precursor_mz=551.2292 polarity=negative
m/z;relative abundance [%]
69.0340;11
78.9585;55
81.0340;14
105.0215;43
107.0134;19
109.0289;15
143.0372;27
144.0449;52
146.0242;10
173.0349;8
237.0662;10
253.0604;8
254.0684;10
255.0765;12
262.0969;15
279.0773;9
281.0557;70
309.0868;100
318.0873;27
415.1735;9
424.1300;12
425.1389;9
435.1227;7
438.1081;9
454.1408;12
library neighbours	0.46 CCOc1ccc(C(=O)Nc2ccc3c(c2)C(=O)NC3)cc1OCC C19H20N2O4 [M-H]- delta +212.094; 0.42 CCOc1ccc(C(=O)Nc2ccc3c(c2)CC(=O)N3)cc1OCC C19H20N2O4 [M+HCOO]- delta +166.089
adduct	[M-H]-
formula	C32H32N4O5
fragments	318.0873 C18H12N3O3-; 309.0868 C17H13N2O4-; 281.0557 C15H9N2O4-; 262.0969 C16H12N3O-; 144.0449 C9H6NO-; 109.0289 C6H5O2-; 107.0134 C6H3O2-; 81.0340 C5H5O-
smiles	C1COc2cc(C(=O)Nc3ccc(C)c(NC(=O)c4ccc5nc(OCCN6CCCC6)ccc5c4)c3)ccc2O1
instrument	Orbitrap ID-X
collision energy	NCE 60%
